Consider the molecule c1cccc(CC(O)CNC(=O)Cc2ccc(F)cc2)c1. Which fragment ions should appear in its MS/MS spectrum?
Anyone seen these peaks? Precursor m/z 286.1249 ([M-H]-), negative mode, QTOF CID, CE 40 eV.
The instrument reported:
strong (>30%): 84.010 109.046 135.025
medium (5-30%): 91.055
weak (<5%): 176.053
Ion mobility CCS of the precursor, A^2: 170.8
